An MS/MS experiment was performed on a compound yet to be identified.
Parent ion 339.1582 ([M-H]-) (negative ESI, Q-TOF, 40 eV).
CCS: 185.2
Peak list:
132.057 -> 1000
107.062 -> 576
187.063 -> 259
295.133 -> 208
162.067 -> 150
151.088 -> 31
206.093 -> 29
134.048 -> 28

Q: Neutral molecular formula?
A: C17H20N6O2
Q: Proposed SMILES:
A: Cc1ccc2nnc(CNC(=O)c3n[nH]c4c3CC(C)OC4C)n2c1
